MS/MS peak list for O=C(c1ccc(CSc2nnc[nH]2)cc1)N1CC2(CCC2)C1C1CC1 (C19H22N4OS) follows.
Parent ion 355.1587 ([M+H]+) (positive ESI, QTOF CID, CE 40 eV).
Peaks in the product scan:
| m/z | rel. int. |
|---|---|
| 77.0392 | 10 |
| 79.0549 | 20 |
| 89.0392 | 2 |
| 90.0471 | 13 |
| 91.0544 | 10 |
| 93.0705 | 23 |
| 105.0338 | 4 |
| 105.0705 | 3 |
| 106.0661 | 14 |
| 118.0418 | 46 |
| 121.0112 | 9 |
| 121.1017 | 8 |
| 134.0603 | 11 |
| 146.0608 | 5 |
| 149.0061 | 100 |
| 157.0637 | 7 |
| 185.0589 | 18 |
| 190.0439 | 17 |
| 218.0386 | 45 |
CCS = 193.6
